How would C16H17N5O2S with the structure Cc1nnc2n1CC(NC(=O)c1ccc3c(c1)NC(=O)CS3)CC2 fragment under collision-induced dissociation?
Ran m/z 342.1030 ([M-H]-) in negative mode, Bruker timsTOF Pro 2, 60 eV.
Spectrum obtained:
[94.997]=34
[96.057]=2 C4H6N3-
[118.031]=3 C7H4NO-
[120.998]=14 C6H3NS-
[121.002]=8
[122.007]=100 C6H4NS-
[134.005]=5 C7H4NS-
[134.072]=5 C7H8N3-
[134.077]=4
[136.022]=20 C7H6NS-
[164.017]=38 C8H6NOS-
